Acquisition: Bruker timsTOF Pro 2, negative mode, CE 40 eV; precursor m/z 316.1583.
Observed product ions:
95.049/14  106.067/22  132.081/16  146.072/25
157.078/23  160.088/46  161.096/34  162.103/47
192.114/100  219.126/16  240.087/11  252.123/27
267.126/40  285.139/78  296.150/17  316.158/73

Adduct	[M-H]-
Formula	C16H20FN5O
Smiles	COCc1n[nH]c(C2CN(c3ncccc3F)CC2C2CC2)n1
Name	2-[(3R,4R)-3-cyclopropyl-4-[3-(methoxymethyl)-1H-1,2,4-triazol-5-yl]pyrrolidin-1-yl]-3-fluoropyridine
